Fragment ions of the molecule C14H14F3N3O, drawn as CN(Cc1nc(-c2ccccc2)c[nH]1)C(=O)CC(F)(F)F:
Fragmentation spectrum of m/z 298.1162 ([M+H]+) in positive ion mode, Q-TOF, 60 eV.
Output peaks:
# small [<5%]
116.050 140.050
# medium [5-30%]
77.039 104.050 117.058 130.066 157.077
# large [>30%]
103.055
